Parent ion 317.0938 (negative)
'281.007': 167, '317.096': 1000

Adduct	[M+Cl]-
Formula	C13H19ClN4O
Instrument	Orbitrap ID-X
Collision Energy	NCE 15
